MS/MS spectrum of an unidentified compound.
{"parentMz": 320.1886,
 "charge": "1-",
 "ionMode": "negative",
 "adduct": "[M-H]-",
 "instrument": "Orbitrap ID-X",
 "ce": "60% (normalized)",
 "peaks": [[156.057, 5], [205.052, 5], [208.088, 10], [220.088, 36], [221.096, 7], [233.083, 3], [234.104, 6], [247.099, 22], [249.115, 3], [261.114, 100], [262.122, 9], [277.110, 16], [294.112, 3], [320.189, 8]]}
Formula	C19H23N5
Rdbe	11
Smiles	CC(C)c1cc(NCCN(C)C)n2c(nc3ccccc32)c1C#N
